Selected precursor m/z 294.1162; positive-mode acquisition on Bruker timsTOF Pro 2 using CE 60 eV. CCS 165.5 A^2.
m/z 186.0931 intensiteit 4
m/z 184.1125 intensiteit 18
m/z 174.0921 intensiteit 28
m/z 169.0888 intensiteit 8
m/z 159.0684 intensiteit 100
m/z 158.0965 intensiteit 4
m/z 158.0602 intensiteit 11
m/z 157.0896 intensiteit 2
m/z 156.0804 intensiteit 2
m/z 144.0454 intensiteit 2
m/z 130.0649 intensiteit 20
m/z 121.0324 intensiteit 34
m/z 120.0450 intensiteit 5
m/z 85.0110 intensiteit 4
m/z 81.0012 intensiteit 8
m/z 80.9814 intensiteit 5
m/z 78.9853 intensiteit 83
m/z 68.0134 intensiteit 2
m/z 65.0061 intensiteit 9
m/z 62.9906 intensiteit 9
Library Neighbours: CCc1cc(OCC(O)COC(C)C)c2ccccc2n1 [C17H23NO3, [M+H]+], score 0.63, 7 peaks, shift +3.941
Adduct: [M+H]+
Neutral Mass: 293.1086
Candidate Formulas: C15H19NO3S (+1.2 ppm), C12H17F2NO5 (+4.9 ppm), C13H18F3NOS (+9.6 ppm); 26 CHNOPSFCl formulas within 10 ppm
Formula: C15H19NO3S
Fragments: 174.0921 C11H12NO+, 159.0684 C10H9NO+, 130.0649 C9H8N+, 121.0324 C4H9O2S+, 78.9853 CH3O2S+
Smiles: CCc1cc(OCCCS(C)(=O)=O)c2ccccc2n1
